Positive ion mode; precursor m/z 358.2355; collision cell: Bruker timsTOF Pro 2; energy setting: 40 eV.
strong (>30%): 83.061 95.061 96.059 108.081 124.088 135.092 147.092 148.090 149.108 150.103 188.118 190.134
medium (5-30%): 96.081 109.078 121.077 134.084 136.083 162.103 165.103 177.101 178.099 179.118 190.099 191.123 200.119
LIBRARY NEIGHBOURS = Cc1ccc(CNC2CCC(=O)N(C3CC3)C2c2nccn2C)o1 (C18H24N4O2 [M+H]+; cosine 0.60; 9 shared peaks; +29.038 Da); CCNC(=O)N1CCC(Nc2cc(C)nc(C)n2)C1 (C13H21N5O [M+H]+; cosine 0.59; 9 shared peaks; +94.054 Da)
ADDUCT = [M+H]+
NEUTRAL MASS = 357.2277
FORMULA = C18H27N7O
SMILES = CCn1nnc(C)c1CNC1CCC(=O)N(C2CC2)C1c1nccn1C
